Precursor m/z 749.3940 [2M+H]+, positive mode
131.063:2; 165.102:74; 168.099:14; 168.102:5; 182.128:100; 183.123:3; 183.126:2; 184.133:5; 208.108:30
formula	C17H25F3N4O2
smiles	CCc1n[nH]c(=O)c(CNC(=O)NC2CCC(C(F)(F)F)CC2)c1CC
instrument	Bruker timsTOF Pro 2
collision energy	60 eV
ccs	267.1
